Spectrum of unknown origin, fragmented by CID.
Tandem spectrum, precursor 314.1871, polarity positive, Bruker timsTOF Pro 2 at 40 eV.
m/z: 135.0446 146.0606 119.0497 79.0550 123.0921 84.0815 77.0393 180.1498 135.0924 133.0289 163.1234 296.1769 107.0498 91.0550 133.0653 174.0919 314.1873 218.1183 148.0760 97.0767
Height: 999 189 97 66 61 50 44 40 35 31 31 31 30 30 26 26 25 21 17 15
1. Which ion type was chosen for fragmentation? [M+H]+
2. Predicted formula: C18H23N3O2
3. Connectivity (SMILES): c1c(C2CCN(Cc3ccccc3C(=O)O)CC2)cnn1CC
4. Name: 2-{[4-(1-ethyl-1H-pyrazol-4-yl)piperidin-1-yl]methyl}benzoic acid
